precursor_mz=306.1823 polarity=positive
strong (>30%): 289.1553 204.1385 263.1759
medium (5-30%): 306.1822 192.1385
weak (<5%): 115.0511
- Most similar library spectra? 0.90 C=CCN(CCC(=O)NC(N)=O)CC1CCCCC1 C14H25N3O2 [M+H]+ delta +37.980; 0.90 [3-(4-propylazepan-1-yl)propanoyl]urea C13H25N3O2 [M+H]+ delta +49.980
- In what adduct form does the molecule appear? [M+H]+
- Calc. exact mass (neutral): 305.1739
- Formula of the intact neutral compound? C16H23N3O3
- Major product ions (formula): 289.1553 C16H21N2O3+, 263.1759 C15H23N2O2+, 204.1385 C13H18NO+, 192.1385 C12H18NO+
- Substructures: amide; imide; methoxy; tertiary amine; urea; benzene ring; piperidine
- Enter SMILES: c1(C2CCN(CCC(=O)NC(N)=O)CC2)cccc(OC)c1
- Instrument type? Bruker timsTOF Pro 2
- Collision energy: 20 eV
- CCS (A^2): 180.8
